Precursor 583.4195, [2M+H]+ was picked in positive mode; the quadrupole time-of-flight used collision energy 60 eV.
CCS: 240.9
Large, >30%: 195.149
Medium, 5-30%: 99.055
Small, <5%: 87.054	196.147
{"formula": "C15H25N5O", "groups": "urea; pyrrolidine", "smiles": "CCc1nncn1CCNC(=O)N1CCC2CCCCC21"}
